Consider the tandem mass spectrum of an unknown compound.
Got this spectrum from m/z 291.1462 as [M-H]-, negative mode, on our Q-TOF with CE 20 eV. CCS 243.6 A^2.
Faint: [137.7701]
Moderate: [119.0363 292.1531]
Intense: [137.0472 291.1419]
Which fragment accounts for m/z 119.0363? C5H3N4-. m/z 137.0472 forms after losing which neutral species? C9H14O2. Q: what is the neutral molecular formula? C14H20N4O3. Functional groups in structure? carboxylic acid; amide. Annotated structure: Nc1nccnc1C(=O)NCC(C(=O)O)C1CCCCC1. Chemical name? 3-[(3-aminopyrazin-2-yl)formamido]-2-cyclohexylpropanoic acid.
